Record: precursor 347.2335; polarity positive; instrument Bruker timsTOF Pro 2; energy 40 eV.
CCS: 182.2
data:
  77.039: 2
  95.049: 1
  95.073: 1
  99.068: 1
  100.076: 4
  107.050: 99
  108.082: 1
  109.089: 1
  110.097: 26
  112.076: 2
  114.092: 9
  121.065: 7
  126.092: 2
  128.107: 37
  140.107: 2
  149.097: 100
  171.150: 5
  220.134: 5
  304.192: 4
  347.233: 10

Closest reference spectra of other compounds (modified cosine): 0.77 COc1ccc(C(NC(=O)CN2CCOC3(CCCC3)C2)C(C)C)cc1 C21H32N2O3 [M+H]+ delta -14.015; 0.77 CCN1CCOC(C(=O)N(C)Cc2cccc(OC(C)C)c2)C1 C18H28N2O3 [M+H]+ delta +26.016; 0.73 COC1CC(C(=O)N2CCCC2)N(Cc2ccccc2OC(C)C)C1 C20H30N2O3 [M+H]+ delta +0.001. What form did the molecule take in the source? [M+H]+. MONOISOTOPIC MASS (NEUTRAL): 346.2256. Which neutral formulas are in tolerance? C20H30N2O3 (+1.7 ppm), C18H32F2N2S (+2.3 ppm), C18H27FN6 (-5.5 ppm), C20H33ClF2 (+6.8 ppm); 20 CHNOPSFCl formulas within 10 ppm. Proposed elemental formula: C20H30N2O3. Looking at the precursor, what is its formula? C20H31N2O3+. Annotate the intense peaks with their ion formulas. 220.134 C13H18NO2+, 171.150 C9H19N2O+, 149.097 C10H13O+, 128.107 C7H14NO+, 121.065 C8H9O+, 114.092 C6H12NO+, 110.097 C7H12N+, 107.050 C7H7O+. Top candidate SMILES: CN1CCC2(CC1)CN(C(=O)C(C)(C)Cc1ccc(O)cc1)CCO2.
